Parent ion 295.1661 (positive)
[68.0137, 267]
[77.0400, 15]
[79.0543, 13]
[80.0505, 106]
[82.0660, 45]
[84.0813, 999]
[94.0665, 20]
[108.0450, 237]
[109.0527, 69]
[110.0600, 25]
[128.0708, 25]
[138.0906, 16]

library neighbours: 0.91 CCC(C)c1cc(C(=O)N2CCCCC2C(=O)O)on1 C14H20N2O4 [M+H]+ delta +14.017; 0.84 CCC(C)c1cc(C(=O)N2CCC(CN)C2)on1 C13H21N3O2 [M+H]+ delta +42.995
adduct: [M+H]+
candidate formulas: C8H22N8O2S (+0.6 ppm), C15H22N2O4 (+2.9 ppm), C13H27FN2S2 (-3.9 ppm), C12H26N2O4S (-8.5 ppm), C10H20F2N6O2 (-9.4 ppm); 22 CHNOPSFCl formulas within 10 ppm
formula: C15H22N2O4
name: (2R)-1-[3-(pentan-3-yl)-1,2-oxazole-5-carbonyl]piperidine-2-carboxylic acid
smiles: CCC(CC)c1cc(C(=O)N2CCCCC2C(=O)O)on1
instrument: Bruker timsTOF Pro 2
collision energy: 60 eV
ccs: 173.2
